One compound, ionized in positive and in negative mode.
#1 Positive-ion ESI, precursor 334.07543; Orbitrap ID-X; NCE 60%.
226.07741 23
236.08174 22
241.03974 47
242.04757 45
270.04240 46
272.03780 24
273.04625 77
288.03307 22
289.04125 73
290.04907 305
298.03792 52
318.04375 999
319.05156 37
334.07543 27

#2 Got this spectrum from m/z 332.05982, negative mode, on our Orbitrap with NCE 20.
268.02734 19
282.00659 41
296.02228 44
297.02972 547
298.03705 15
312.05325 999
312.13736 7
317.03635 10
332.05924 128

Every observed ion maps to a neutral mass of 333.0682 from 334.07543 as [M+H]+; 333.0671 from 332.05982 as [M-H]-.
FORMULA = C16H13ClFN3O2
FRAGMENTS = from the [M-H]- precursor, 312.05325 C16H11ClN3O2-, 297.02972 C15H8ClN3O2-, 296.02228 C15H7ClN3O2-, 282.00659 C14H5ClN3O2-
CLASS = Diazanaphthalenes / Benzodiazines
SMILES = COc1cc2ncnc(Nc3ccc(Cl)cc3F)c2cc1OC
